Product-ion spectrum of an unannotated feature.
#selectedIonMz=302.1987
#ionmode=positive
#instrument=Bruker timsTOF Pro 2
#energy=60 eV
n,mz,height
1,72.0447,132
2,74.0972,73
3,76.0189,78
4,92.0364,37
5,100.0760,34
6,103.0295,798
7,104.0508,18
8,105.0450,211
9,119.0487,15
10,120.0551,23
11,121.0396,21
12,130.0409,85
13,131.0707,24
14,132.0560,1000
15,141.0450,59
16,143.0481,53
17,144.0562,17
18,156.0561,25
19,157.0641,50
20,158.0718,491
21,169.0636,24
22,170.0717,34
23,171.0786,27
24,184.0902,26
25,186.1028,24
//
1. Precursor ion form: [M+H]+
2. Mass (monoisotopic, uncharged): 301.1903
3. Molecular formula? C16H23N5O
4. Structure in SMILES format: N#Cc1ccc(N2CCC(NC(=O)N(CC)CC)CC2)nc1
